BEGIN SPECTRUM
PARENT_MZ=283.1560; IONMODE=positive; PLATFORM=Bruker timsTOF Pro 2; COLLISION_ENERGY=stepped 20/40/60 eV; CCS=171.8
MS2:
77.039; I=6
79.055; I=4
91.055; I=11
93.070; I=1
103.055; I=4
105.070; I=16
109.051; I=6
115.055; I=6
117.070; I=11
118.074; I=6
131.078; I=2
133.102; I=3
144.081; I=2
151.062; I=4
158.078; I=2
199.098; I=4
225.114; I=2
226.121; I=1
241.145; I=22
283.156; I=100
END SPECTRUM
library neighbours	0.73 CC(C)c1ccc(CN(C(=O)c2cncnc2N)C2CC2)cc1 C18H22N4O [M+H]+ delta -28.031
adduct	[M+H]+
formula	C16H18N4O
precursor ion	C16H19N4O+
rdbe	10
smiles	Cc1cc(Oc2cc(C(C)C)ccc2C)n2ncnc2n1
